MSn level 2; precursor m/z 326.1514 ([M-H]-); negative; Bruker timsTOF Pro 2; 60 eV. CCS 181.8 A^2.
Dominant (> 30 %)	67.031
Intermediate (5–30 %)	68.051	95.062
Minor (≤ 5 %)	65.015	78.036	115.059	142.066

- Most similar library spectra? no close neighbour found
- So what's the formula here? C18H21N3O3
- Which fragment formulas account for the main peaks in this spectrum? 95.062 C5H7N2-, 78.036 C5H4N-, 68.051 C4H6N-, 67.031 C3H3N2-
- Anyone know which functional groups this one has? carboxylic acid, amide, benzene ring, piperidine, pyrazole
- Elucidated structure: CCn1nccc1C(=O)N1CCC(c2ccccc2C(=O)O)CC1
